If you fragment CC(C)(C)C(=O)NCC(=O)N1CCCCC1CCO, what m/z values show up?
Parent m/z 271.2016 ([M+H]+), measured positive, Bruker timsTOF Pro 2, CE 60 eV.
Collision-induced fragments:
84.0811 100
112.1128 36
70.0652 27
95.0855 13
67.0540 12
82.0652 9
130.1228 6
91.0550 6
83.0732 5
112.0779 4
69.0704 3
79.0528 3
65.0398 3
83.0848 3
97.0880 2
93.0682 2
98.0960 2
